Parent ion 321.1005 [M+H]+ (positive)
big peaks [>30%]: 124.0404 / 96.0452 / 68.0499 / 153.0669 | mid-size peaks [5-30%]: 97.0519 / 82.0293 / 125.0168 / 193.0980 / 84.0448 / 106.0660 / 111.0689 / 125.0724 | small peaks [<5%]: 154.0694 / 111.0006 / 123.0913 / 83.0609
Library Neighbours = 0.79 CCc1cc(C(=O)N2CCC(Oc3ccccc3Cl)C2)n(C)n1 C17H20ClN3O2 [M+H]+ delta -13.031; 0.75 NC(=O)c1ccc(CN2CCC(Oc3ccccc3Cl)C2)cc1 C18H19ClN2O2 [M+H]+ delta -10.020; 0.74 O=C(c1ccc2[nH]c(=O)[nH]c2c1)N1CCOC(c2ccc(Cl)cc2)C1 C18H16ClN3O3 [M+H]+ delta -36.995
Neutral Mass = 320.0928
Formula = C16H17ClN2O3
Rdbe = 9
Smiles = Cc1nc(C)c(C(=O)N2CCC(Oc3cccc(Cl)c3)C2)o1
Instrument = Bruker timsTOF Pro 2
Collision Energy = 60 eV
Ccs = 178.3
